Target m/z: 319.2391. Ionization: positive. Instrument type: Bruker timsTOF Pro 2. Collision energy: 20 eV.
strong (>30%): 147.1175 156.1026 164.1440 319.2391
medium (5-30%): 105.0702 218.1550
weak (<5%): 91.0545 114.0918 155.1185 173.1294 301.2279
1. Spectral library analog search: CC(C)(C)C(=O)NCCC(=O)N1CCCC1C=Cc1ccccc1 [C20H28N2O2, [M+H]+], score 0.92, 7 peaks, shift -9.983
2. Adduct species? [M+H]+
3. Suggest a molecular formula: C19H30N2O2
4. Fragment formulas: 218.1550 C14H20NO+; 164.1440 C11H18N+; 156.1026 C8H14NO2+; 147.1175 C11H15+; 105.0702 C8H9+
5. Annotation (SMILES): CC(NC(=O)CCNC(=O)C(C)(C)C)C(C)(C)c1ccccc1
